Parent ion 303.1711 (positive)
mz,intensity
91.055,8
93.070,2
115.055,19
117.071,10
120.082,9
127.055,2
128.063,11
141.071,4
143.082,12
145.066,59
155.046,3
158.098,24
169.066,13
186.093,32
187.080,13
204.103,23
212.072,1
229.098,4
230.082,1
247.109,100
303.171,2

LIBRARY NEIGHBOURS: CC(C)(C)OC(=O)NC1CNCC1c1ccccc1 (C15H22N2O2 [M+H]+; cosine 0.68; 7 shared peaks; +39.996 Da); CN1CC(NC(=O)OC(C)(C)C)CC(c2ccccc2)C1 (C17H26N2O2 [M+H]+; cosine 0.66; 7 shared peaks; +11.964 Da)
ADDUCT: [M+H]+
FORMULA: C17H22N2O3
DIAGNOSTIC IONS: 91.055 = benzyl/tropylium
SMILES: CC1=C(C(=O)OC(C)(C)C)C(c2ccc(C)cc2)NC(=O)N1
INSTRUMENT: Bruker timsTOF Pro 2
COLLISION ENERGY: stepped 20/40/60 eV
CCS: 177.3
